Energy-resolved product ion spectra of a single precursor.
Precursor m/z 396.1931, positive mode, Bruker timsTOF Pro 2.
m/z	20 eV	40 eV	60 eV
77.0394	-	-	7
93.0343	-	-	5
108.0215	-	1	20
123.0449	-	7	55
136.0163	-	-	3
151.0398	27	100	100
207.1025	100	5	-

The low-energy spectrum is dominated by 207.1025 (C12H15O3+), the high-energy spectrum by 151.0398 (C8H7O3+).
ADDUCT	[M+H]+
FORMULA	C22H25N3O4
NAME	3-methoxy-N-{[5-(2-methylphenyl)-1,2,4-oxadiazol-3-yl]methyl}-4-(2-methylpropoxy)benzamide
SMILES	O(C)c1cc(C(=O)NCc2noc(-c3ccccc3C)n2)ccc1OCC(C)C
